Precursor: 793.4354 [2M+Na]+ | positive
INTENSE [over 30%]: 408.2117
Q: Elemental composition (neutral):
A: C19H27N7O2
Q: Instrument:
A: Bruker timsTOF Pro 2
Q: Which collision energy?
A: 20 eV
Q: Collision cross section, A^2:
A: 275.5
